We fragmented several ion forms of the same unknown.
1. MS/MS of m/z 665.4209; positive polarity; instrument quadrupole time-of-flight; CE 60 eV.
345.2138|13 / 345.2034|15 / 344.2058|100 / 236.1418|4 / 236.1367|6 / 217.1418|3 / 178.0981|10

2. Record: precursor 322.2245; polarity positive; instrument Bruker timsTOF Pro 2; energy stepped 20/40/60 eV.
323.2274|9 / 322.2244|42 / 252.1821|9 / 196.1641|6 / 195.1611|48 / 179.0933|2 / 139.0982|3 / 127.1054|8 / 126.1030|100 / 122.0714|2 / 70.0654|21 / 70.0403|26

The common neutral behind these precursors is 321.2158 from 665.4209 as [2M+Na]+, 321.2172 from 322.2245 as [M+H]+.
FORMULA: C16H27N5O2
FRAGMENTS: from the [2M+Na]+ precursor, 344.2058 C16H27N5NaO2+; 217.1418 C10H18N4Na+; 178.0981 C9H12N3O+
SMILES: CCCC(=O)NCC(=O)N1CCCC1c1nncn1CC(C)C
